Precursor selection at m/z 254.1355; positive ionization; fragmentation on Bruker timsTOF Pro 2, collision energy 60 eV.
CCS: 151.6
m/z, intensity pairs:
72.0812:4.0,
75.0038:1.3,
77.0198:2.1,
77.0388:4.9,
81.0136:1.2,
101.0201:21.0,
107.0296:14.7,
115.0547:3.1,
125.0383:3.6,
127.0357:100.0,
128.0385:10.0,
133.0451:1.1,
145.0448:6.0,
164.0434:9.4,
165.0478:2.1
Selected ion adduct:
[M+H-H2O]+
Candidate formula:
C14H19F2NO2
Title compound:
4-(3,4-difluorophenyl)-N-(2-hydroxy-2-methylpropyl)butanamide
Inferred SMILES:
CC(C)(O)CNC(=O)CCCc1ccc(F)c(F)c1
